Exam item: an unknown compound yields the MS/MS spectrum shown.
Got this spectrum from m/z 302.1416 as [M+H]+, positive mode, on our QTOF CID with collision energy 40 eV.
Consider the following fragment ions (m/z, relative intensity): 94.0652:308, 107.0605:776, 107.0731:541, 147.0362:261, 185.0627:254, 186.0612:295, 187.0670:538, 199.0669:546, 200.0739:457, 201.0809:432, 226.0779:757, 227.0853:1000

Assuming [M+H]+, subtracting the adduct gives 302.1416 - 1.0073 = 301.1343 Da for the neutral.
Candidates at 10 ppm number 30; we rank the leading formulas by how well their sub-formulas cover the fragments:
C15H16FN5O +1.4 ppm, 100%
C10H19N7O2S +7.4 ppm, 95%
C12H20FN5OS -9.7 ppm, 78%
C12H17F2N5O2 -2.4 ppm, 75%
C10H25ClN3O3P +7.0 ppm, 73%
C15H16FN5O (+1.4 ppm, RDBE 10) gives the best fit to the product ions.
Major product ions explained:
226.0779 C13H9FN3+, loss of C2H8N2O
200.0739 C12H9FN2+, loss of C3H8N3O
199.0669 C12H8FN2+, loss of C3H9N3O
187.0670 C11H8FN2+, loss of C4H9N3O
107.0605 C6H7N2+, loss of C9H10FN3O
The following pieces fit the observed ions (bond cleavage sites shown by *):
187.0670 *C1CN(c2ccc(F)cc2C#N)CC1*
Result: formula C15H16FN5O, SMILES COC1CN(c2ccc(F)cc2C#N)CC1c1cn(C)nn1
